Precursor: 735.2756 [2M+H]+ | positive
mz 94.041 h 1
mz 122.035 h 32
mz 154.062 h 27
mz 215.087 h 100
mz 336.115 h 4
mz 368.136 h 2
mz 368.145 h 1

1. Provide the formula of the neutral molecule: C20H18FN3O3
2. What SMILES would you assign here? c1c(C(C)Nc2ccc(C(=O)OC)nn2)ccc(Oc2ccccc2)c1F
3. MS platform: Bruker timsTOF Pro 2
4. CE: 60 eV
5. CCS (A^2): 263.9
